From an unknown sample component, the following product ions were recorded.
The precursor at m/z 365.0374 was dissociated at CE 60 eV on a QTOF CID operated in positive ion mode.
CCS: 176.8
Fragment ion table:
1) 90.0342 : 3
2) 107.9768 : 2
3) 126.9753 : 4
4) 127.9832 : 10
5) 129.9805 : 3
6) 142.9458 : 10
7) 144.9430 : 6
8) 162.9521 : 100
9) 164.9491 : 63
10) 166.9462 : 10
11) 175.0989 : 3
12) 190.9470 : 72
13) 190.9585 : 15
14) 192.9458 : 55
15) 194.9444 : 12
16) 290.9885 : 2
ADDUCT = [M+H]+
FORMULA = C16H11Cl2FN4O
SMILES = Cc1nc(NC(=O)c2cc(F)c(Cl)cc2Cl)n(-c2ccccc2)n1
